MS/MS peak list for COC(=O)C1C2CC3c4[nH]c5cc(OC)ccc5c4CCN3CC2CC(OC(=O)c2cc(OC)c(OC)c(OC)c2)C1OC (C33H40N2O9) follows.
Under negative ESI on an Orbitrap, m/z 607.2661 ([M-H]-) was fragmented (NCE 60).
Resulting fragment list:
137.0243	578
152.0486	221
153.0556	999
211.0612	451
284.0314	224
